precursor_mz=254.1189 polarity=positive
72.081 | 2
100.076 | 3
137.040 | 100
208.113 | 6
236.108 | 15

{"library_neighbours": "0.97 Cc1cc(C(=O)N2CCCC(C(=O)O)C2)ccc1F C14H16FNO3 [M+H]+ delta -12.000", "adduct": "[M+H]+", "candidate_formulas": "C13H16FNO3 (+0.8 ppm), C10H21Cl2N3 (+1.5 ppm), C11H18F3NS (+1.7 ppm), C10H17F2NO4 (-3.7 ppm); 9 CHNOPSFCl formulas within 5 ppm", "formula": "C13H16FNO3", "smiles": "Cc1cc(F)ccc1C(=O)NCC(C)(C)C(=O)O", "instrument": "Orbitrap ID-X", "collision_energy": "NCE 20"}
